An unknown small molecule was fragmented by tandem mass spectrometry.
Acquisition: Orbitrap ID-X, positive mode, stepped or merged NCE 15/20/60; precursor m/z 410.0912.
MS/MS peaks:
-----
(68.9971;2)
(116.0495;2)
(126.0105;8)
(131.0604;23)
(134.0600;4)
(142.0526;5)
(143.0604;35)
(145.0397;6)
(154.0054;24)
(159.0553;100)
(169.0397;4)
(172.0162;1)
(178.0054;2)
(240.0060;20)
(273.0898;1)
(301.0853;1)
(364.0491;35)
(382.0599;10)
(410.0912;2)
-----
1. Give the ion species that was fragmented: [M+H]+
2. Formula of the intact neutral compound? C21H16ClN3O4
3. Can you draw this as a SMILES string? CCOC(=O)c1c(Nc2ccccc2Cl)oc(C=C2C=Nc3ncccc32)c1O
4. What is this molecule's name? Cdc7-IN-1
